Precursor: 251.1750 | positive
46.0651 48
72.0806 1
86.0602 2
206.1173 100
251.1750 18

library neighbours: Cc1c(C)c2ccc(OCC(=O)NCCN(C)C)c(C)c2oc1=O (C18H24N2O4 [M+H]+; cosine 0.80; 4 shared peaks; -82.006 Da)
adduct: [M+H]+
formula: C14H22N2O2
fragments: 206.1173 C12H16NO2+, 46.0651 C2H8N+
class: Phenoxy compounds
name: rivastigmine
smiles: c1cc(OC(=O)N(C)CC)cc(C(C)N(C)C)c1
instrument: Orbitrap ID-X
collision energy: NCE 15%
